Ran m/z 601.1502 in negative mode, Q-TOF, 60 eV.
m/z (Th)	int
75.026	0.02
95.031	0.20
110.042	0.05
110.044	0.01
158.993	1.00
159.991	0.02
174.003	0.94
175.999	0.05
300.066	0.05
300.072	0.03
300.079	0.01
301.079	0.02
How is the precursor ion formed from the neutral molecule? [2M-H]-
Formula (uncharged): C13H16FNO4S
Degree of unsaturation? 6
Compound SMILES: O=C(O)C1(NS(=O)(=O)c2cccc(F)c2)CCCCC1
Chemical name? 1-(3-fluorobenzenesulfonamido)cyclohexane-1-carboxylic acid
